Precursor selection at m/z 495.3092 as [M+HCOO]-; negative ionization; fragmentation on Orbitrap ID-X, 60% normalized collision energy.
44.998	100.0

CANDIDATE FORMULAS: C26H38N6O (+0.6 ppm), C23H47FN2OS2 (-0.9 ppm), C25H48ClFOS (+2.6 ppm); 24 CHNOPSFCl formulas within 5 ppm
FORMULA: C26H38N6O
SMILES: CCCNc1cc(N2CCC(CCC(=O)NCCN3CCc4ccccc4C3)CC2)ncn1
NAME: 3-{1-[6-(PROPYLAMINO)PYRIMIDIN-4-YL]PIPERIDIN-4-YL}-N-[2-(1,2,3,4-TETRAHYDROISOQUINOLIN-2-YL)ETHYL]PROPANAMIDE
